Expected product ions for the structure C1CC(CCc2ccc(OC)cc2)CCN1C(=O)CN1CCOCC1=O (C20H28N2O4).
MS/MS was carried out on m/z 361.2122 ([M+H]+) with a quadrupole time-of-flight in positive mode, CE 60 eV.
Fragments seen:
```
pico 220.1700 intens. 10 = C14H22NO+
pico 161.0966 intens. 3 = C11H13O+
pico 147.0813 intens. 4 = C10H11O+
pico 121.0653 intens. 32 = C8H9O+
pico 114.0554 intens. 27 = C5H8NO2+
pico 91.0552 intens. 3 = C7H7+
pico 86.0608 intens. 100 = C4H8NO+
```
